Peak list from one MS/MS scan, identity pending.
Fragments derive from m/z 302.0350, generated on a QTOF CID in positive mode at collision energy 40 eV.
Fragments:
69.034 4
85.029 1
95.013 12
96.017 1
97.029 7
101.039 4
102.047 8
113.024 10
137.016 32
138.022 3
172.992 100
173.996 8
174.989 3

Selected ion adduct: [M+H]+
Mass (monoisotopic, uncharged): 301.0272
Which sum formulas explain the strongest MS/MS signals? 172.992 C8H7Cl2+, 137.016 C8H6Cl+, 113.024 C5H5O3+, 102.047 C8H6+, 101.039 C8H5+, 97.029 C5H5O2+, 95.013 C5H3O2+, 69.034 C4H5O+
Determine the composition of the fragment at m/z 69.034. C4H5O+
Formula: C13H13Cl2NO3
Annotated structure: O=C(O)C1(C(=O)NCCc2c(Cl)cccc2Cl)CC1
